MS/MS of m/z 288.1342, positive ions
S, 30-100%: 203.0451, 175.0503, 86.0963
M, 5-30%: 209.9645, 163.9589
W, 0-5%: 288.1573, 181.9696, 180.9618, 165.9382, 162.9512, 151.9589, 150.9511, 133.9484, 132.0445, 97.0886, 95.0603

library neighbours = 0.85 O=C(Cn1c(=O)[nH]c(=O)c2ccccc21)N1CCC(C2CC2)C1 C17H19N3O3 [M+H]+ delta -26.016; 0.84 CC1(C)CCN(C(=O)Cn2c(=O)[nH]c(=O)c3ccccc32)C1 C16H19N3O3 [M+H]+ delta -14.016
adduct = [M+H]+
candidate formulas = C15H17N3O3 (-0.2 ppm), C7H19ClFN7O2 (-1.2 ppm), C8H17N9OS (-2.6 ppm); 13 CHNOPSFCl formulas within 5 ppm
formula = C15H17N3O3
neutral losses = C5H11N (piperidine) to 203.0451
rdbe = 9
smiles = O=C(Cn1c(=O)[nH]c(=O)c2ccccc21)N1CCCCC1
instrument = Orbitrap ID-X
collision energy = 20% (normalized)
